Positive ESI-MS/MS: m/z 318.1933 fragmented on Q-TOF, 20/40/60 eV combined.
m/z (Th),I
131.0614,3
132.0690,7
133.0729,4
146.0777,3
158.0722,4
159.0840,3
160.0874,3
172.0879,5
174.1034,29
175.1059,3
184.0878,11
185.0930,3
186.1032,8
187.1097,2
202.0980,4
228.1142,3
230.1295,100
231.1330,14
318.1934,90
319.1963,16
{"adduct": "[M+H]+", "precursor_ion": "C16H24N5O2+", "fragments": "230.1295 C13H16N3O+, 184.0878 C11H10N3+, 174.1034 C10H12N3+", "formula": "C16H23N5O2", "rdbe": "8", "smiles": "CN(CC(N)=O)CC1CN(c2nc3ccccc3n2C)CCO1"}
